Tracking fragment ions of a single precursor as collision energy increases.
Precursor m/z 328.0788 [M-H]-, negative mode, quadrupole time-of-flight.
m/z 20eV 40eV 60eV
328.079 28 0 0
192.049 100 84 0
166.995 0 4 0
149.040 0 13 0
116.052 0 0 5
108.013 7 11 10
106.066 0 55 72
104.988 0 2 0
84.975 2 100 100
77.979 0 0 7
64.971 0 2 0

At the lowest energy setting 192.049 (C10H10NOS-) is the base peak; at the highest, 84.975 (C3HOS-) is.
FORMULA: C13H19N3O3S2
SMILES: O=S(=O)(N(C)C)N1CSCC1C(=O)Nc1ccccc1C
